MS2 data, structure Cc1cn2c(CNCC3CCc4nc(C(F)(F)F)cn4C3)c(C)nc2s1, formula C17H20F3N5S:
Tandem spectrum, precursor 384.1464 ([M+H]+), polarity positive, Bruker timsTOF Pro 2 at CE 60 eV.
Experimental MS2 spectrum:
109.0765	4 C6H9N2+
124.0218	4
125.0171	4
139.0328	3 C6H7N2S+
151.0330	3 C7H7N2S+
153.0482	32 C7H9N2S+
165.0485	100 C8H9N2S+
167.0445	6
